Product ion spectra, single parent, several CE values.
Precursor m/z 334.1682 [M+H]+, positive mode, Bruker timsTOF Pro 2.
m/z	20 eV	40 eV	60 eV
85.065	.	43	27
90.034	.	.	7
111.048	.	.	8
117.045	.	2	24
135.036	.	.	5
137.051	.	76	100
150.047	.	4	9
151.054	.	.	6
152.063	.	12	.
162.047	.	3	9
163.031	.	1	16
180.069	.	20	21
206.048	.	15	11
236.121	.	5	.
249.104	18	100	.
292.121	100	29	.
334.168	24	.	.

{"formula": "C16H20FN5O2", "smiles": "C(C)(C)n1nnnc1-c1ccc(NC(=O)C2OCCC2C)cc1F"}
